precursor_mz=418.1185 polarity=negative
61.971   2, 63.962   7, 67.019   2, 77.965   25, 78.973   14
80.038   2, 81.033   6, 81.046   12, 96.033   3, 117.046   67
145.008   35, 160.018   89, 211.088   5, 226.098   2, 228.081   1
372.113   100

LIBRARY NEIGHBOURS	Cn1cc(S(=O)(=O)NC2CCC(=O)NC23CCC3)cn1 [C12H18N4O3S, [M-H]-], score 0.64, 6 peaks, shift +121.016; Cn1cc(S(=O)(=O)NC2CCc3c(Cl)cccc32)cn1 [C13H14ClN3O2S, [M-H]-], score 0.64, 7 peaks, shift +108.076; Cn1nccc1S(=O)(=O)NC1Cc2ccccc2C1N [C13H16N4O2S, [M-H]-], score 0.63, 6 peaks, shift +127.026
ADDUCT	[M+HCOO]-
NEUTRAL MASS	373.1209
CANDIDATE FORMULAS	C17H19N5O3S (-1.5 ppm), C17H17ClFN7 (-4.0 ppm), C12H23NO12 (-4.6 ppm); 53 CHNOPSFCl formulas within 5 ppm
FORMULA	C17H19N5O3S
SMILES	Cn1cnc(S(=O)(=O)N2CCC(C(=O)Nc3cccc(C#N)c3)CC2)c1
INSTRUMENT	Orbitrap ID-X, MSn scans merged into one pseudo-MS2
COLLISION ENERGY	merged NCE 15/20/40/60
